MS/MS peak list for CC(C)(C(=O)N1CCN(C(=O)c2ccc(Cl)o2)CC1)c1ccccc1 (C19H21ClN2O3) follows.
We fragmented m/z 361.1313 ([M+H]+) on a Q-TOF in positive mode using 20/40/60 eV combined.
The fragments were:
215.059;327, 172.017;68, 128.974;139, 119.086;1000, 91.054;595, 79.054;24
CCS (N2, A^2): 184.6
